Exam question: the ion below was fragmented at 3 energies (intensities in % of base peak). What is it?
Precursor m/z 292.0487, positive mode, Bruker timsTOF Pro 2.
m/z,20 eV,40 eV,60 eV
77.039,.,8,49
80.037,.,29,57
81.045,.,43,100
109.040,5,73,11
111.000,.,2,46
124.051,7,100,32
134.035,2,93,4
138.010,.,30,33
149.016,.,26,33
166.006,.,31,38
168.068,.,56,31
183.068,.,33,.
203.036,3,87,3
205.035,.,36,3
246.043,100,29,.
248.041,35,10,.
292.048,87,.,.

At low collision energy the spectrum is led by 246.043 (C12H9ClN3O+); at high energy, 81.045 (C4H5N2+) takes over.
Adduct: [M+H]+
Formula: C13H10ClN3O3
Smiles: O=C(NC(C(=O)O)c1ccc(Cl)cc1)c1ccnnc1
Name: 2-(4-chlorophenyl)-2-[(pyridazin-4-yl)formamido]acetic acid
